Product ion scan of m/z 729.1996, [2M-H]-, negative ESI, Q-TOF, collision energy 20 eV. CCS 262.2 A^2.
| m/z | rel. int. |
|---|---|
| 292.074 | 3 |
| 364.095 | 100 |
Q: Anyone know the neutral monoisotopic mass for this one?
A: 365.1030
Q: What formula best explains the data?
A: C18H20ClNO5
Q: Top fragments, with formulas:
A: 364.095 C18H19ClNO5-
Q: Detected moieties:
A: carboxylic acid; amide; benzene ring; furan; aryl chloride
Q: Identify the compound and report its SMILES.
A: Cc1c(C(=O)N(CCC(=O)O)C2CCOCC2)oc2ccc(Cl)cc12
